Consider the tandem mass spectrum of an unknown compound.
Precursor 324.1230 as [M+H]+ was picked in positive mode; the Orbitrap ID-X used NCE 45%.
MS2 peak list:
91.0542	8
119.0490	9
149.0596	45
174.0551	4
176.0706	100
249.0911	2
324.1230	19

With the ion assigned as [M+H]+, the free molecule has mass 324.1230 - 1.0073 = 323.1157.
26 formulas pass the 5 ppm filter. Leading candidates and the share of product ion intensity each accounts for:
C19H17NO4 -0.1 ppm, 100%
C9H15F2N7O4 +1.1 ppm, 100%
C12H17N7O2S -2.2 ppm, 100%
Equal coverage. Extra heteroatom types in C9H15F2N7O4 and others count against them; C19H17NO4 stands (-0.1 ppm, RDBE 12).
Which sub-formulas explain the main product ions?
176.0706 C10H10NO2+, loss of C9H8O2
174.0551 C10H8NO2+, loss of C9H10O2
149.0596 C9H9O2+, loss of C10H9NO2
119.0490 C8H7O+, loss of C11H11NO3
91.0542 C7H7+, loss of C12H11NO4; benzyl/tropylium
Answer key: (S)-Stylopine (C19H17NO4); SMILES c1cc2c(c3c1CC1c4cc5c(cc4CCN1C3)OCO5)OCO2
